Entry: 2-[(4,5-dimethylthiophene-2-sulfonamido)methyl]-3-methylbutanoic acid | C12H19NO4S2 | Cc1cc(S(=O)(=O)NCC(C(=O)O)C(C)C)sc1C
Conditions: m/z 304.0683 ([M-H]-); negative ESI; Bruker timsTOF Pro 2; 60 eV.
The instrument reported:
strong (>30%): 77.9649
medium (5-30%): 111.0267 189.9994
